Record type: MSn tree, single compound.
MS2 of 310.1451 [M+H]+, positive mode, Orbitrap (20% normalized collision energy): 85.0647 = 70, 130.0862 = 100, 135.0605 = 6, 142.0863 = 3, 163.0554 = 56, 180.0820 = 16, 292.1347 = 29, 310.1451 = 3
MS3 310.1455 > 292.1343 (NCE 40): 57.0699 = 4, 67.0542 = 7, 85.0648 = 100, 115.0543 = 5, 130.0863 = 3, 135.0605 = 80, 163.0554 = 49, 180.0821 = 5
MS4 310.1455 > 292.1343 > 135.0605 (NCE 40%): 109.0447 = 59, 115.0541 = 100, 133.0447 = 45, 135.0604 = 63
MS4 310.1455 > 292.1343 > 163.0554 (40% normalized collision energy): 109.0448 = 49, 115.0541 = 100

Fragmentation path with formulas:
C16H21FNO4+ -(H2O)-> C16H19FNO3+ -(C7H11NO3)-> C9H8F+
C16H21FNO4+ -(H2O)-> C16H19FNO3+ -(C6H11NO2)-> C10H8FO+
{"formula": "C16H20FNO4", "smiles": "O=C(O)C(CNC(=O)C1CCCCO1)Cc1cccc(F)c1"}
